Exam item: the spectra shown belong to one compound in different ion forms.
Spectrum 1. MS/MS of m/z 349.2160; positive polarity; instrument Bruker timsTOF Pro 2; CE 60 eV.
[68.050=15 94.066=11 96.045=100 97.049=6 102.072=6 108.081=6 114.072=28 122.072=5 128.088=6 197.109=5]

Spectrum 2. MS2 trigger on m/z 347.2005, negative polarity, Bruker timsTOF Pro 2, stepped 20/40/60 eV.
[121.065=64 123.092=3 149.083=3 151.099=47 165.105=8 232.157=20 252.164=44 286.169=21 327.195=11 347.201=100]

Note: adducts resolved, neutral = 348.2087 from 349.2160 as [M+H]+, 348.2078 from 347.2005 as [M-H]-.
Q: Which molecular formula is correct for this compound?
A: C17H25FN6O
Q: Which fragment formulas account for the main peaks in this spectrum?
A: from the [M+H]+ precursor, 114.072 C6H9FN+, 108.081 C7H10N+, 102.072 C5H9FN+, 96.045 C5H6NO+, 68.050 C4H6N+
Q: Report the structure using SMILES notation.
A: Cc1cc(CN2CC(F)CC2CN(C)Cc2nc(C3CC3)n[nH]2)on1
